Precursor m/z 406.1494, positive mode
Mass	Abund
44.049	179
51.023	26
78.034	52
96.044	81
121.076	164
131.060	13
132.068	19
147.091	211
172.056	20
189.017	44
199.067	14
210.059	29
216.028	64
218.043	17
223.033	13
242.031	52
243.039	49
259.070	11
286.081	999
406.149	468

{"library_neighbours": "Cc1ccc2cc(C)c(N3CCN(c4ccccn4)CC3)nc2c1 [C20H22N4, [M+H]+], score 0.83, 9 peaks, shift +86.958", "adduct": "[M+H]+", "candidate_formulas": "C13H24Cl2F3N7 (-0.3 ppm), C22H20FN5S (-0.5 ppm), C12H21FN9O4P (-4.2 ppm), C22H17F2N5O (+5.0 ppm); 68 CHNOPSFCl formulas within 5 ppm", "formula": "C22H20FN5S", "smiles": "N1(c2ncnc3sc(C)c(-c4ccc(F)cc4)c23)CCN(c2ccccn2)CC1", "instrument": "Orbitrap ID-X, MSn scans merged into one pseudo-MS2", "collision_energy": "stepped or merged NCE 20/40/45/60"}
